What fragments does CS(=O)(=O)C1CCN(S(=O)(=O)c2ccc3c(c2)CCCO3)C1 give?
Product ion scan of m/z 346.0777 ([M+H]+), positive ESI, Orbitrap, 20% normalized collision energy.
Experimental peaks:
<peaks>
68.0493 (0.06)
148.0426 (0.09)
149.0596 (0.03)
197.0266 (1.00)
212.0047 (0.02)
346.0774 (0.06)
</peaks>
